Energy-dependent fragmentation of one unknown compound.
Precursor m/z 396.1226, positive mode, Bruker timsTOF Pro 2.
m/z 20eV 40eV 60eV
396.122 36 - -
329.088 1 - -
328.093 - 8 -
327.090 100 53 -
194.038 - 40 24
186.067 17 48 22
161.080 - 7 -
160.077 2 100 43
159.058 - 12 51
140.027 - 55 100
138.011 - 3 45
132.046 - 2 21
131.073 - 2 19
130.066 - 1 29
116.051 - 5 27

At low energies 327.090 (C18H16ClN2O2+) dominates the spectrum; 140.027 (C7H7ClN+) does so at high energies.
Q: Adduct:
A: [M+H]+
Q: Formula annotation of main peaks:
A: 327.090 C18H16ClN2O2+; 194.038 C10H9ClNO+; 160.077 C10H10NO+; 140.027 C7H7ClN+; 138.011 C7H5ClN+; 132.046 C8H6NO+; 131.073 C9H9N+; 130.066 C9H8N+
Q: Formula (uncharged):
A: C20H18ClN5O2
Q: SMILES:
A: O=C(NC1CCN(c2ccc(Cl)cc2)C1=O)c1ccccc1Cn1cncn1
